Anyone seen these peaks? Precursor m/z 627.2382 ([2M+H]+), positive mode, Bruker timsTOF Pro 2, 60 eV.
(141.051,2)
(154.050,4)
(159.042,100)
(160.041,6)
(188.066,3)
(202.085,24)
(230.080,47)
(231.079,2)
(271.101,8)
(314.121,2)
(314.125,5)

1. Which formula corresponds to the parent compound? C13H14F3N5O
2. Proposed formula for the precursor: C26H29F6N10O2+
3. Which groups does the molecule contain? amide; benzene ring; trifluoromethyl
4. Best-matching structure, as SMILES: Cc1nnnn1CC(=O)N(C)Cc1cccc(C(F)(F)F)c1
